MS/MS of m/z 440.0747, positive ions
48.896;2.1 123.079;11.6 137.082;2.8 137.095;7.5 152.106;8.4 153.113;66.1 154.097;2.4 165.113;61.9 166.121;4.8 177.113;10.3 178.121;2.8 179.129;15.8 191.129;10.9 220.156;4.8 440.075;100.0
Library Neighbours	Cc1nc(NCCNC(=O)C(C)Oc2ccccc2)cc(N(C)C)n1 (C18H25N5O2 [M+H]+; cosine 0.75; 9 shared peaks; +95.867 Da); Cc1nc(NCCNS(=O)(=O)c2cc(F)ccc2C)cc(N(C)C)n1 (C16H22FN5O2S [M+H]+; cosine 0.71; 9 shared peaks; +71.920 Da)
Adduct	[M+H]+
Formula	C17H22BrN5O2S
Smiles	Cc1cc(N(C)C)nc(N2CCN(S(=O)(=O)c3ccc(Br)cc3)CC2)n1
Instrument	Orbitrap ID-X
Collision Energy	stepped or merged NCE 20/45/60
